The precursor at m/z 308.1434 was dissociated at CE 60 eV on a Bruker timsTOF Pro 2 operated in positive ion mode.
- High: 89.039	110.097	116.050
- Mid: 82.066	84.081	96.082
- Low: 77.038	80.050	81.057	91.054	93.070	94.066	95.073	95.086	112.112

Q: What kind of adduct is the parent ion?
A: [M+H]+
Q: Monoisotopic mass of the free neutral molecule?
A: 307.1354
Q: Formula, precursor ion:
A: C15H22N3O2S+
Q: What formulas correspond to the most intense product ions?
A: 116.050 C8H6N+; 110.097 C7H12N+; 89.039 C7H5+; 84.081 C5H10N+; 82.066 C5H8N+
Q: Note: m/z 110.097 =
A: C7H12N+
Q: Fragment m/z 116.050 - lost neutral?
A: C7H16N2O2S
Q: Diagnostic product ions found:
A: 84.081 = tetrahydropyridinium (piperidine type)
Q: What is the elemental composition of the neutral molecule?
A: C15H21N3O2S
Q: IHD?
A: 7
Q: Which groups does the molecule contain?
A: primary amine, nitrile, sulfonamide, benzene ring, piperidine
Q: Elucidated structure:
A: Cc1cc(C#N)ccc1S(=O)(=O)N1CCCCC1C(C)N
